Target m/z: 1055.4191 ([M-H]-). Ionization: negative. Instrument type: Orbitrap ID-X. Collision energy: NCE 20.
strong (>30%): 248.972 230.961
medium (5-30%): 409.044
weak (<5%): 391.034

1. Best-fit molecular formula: C52H74Cl2O18
2. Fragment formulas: 248.972 C9H7Cl2O4-; 230.961 C9H5Cl2O3-
3. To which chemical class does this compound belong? Phenylpropanoids and polyketides > Macrolides and analogues
4. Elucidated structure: CCc1c(Cl)c(O)c(Cl)c(O)c1C(=O)OC1C(C)OC(OCC2=CC=CCC(O)C(C)=CC(CC)C(OC3OC(C)(C)C(OC(=O)C(C)C)C(O)C3O)C(C)=CC(C)=CCC(C(C)O)OC2=O)C(OC)C1O
5. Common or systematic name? Fidaxomicin
6. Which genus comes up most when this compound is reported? Dactylosporangium
